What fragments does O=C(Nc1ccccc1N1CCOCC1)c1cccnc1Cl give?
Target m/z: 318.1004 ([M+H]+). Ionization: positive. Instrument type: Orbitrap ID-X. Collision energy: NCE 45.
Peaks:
s (over 30%): 139.989 | m (5 to 30%): 112.039, 145.076, 242.048 | w (up to 5%): 119.060, 126.010, 132.068, 146.084, 174.079, 177.102, 318.101
